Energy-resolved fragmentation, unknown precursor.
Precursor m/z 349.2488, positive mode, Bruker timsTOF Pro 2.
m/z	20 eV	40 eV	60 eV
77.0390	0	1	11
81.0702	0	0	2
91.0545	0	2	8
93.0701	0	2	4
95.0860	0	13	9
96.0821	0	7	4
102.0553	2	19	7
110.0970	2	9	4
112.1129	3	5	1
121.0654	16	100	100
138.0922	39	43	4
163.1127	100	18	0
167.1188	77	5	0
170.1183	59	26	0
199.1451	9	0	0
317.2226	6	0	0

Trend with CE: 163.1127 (C11H15O+) dominant early, 121.0654 (C8H9O+) dominant late.
Adduct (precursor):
[M+H]+
Which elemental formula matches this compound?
C20H32N2O3
Proposed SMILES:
C1CCC(C)(OC)CCN1C(=O)NCc1ccc(OCCC)cc1C
What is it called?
4-methoxy-4-methyl-N-[(2-methyl-4-propoxyphenyl)methyl]azepane-1-carboxamide
